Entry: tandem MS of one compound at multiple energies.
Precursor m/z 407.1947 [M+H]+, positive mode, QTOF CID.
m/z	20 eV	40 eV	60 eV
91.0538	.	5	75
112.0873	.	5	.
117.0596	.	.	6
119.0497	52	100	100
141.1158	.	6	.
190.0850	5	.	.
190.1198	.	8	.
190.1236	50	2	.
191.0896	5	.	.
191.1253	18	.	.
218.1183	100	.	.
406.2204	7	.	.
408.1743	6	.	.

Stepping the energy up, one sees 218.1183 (C13H16NO2+) lose its lead to 119.0497 (C8H7O+).
Fragments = 218.1183 C13H16NO2+, 119.0497 C8H7O+, 91.0538 C7H7+
Formula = C22H25F3N2O2
Smiles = Cc1ccccc1C(=O)NC(C(=O)NC(C)c1ccc(C(F)(F)F)cc1)C(C)C
